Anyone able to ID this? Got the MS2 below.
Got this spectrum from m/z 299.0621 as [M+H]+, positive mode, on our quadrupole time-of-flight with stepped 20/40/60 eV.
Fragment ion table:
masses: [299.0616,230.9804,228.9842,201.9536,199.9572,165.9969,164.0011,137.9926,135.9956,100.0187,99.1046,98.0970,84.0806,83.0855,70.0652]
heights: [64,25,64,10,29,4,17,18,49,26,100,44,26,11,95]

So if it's [M+H]+, the molecule itself is 299.0621 - 1.0073 = 298.0548 Da.
Formula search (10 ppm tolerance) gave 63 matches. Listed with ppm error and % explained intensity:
C8H12F2N4O4S +0.3 ppm, 88%
C13H15ClN2O2S +1.8 ppm, 90%
C12H15N2O3PS +2.4 ppm, 90%
C11H14N4O2S2 -3.3 ppm, 90%
Fragment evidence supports C13H15ClN2O2S and C11H14N4O2S2 equally; accepted formula C13H15ClN2O2S at +1.8 ppm with RDBE 7.
Key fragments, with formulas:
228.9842 C8H6ClN2O2S+, loss of C5H10
199.9572 C7H3ClNO2S+, loss of C6H13N
135.9956 C7H3ClN+, loss of C6H13NO2S
100.0187 C7H2N+, loss of C6H14ClNO2S
99.1046 C6H13N+, loss of C7H3ClNO2S
98.0970 C6H12N+, loss of C7H4ClNO2S
84.0806 C5H10N+, loss of C8H6ClNO2S
83.0855 C6H11+, loss of C7H5ClN2O2S
70.0652 C4H8N+, loss of C9H8ClNO2S
Substructures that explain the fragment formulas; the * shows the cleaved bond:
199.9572 *S(=O)(=O)c1ccc(C#N)c(Cl)c1
135.9956 *c1ccc(C#N)c(Cl)c1
100.0187 *c1ccc(C#N)c(*)c1
99.1046 *N1CCCCCC1
Annotated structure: 4-(azepane-1-sulfonyl)-2-chlorobenzonitrile (C13H15ClN2O2S), N#Cc1ccc(S(=O)(=O)N2CCCCCC2)cc1Cl
